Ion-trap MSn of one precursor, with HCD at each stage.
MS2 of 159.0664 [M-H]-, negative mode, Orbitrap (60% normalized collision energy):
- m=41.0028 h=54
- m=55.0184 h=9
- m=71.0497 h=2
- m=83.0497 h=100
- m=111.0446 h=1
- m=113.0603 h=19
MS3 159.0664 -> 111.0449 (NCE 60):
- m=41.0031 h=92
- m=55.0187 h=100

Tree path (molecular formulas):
C7H11O4- -(CH4O2)-> C6H7O2-
Formula: C7H12O4
Smiles: CC(O)(C(=O)O)C1CCOC1
